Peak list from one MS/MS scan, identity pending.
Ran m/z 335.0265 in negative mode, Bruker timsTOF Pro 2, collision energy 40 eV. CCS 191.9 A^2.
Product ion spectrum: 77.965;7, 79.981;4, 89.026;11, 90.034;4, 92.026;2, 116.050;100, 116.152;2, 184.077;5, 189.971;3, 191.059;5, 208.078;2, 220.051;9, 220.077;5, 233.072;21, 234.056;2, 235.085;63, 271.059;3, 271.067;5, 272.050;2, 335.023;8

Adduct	[M-H]-
Formula	C15H13ClN2O3S
Name	3-chloro-4-(2,3-dihydro-1H-isoindole-2-carbonyl)benzene-1-sulfonamide
Smiles	NS(=O)(=O)c1ccc(C(=O)N2Cc3ccccc3C2)c(Cl)c1
